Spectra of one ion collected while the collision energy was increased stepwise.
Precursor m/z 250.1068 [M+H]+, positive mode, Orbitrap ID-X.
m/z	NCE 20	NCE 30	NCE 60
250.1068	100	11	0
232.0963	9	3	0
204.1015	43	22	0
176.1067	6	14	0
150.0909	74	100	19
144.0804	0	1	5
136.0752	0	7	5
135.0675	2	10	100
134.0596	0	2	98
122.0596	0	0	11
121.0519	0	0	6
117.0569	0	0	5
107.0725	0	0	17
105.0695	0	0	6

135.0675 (C8H9NO+) becomes the base peak at high energy, while 250.1068 (C13H16NO4+) holds that role at low energy.
Fragments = 204.1015 C12H14NO2+; 176.1067 C11H14NO+; 150.0909 C9H12NO+; 135.0675 C8H9NO+; 134.0596 C8H8NO+; 122.0596 C7H8NO+; 107.0725 C7H9N+
Formula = C13H15NO4
Smiles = COc1ccc(C)cc1N1CC(C(=O)O)CC1=O
